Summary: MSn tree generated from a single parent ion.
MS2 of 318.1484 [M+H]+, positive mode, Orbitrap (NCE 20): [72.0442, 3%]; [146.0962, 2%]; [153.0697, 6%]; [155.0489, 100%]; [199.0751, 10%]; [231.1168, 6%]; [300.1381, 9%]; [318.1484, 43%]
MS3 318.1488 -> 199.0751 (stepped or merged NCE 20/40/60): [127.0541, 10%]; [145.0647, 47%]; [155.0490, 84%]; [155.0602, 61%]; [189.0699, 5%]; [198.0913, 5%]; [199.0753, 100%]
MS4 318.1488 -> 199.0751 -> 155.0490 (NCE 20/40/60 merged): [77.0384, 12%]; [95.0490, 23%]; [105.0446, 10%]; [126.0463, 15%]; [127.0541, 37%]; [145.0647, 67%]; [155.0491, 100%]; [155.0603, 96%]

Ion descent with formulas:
C21H20NO2+ -(C8H9N)-> C13H11O2+ -(C2H4O)-> C11H7O+
{"formula": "C21H19NO2", "smiles": "c1ccc2ccc(C(=O)N3CCOC(c4ccccc4)C3)cc2c1"}
